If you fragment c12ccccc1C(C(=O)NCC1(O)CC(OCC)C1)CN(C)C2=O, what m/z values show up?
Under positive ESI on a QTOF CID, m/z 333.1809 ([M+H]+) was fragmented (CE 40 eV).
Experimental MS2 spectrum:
> 145.0286:100 <C9H5O2+>
> 160.0764:89 <C10H10NO+>
> 198.0918:48 <C13H12NO+>
> 162.0558:34 <C9H8NO2+>
> 134.0602:33 <C8H8NO+>
> 226.0863:32 <C14H12NO2+>
> 146.0604:25 <C9H8NO+>
> 183.0707:23
> 216.1023:20 <C13H14NO2+>
> 89.0389:18 <C7H5+>
> 82.0656:18 <C5H8N+>
> 117.0336:18 <C8H5O+>
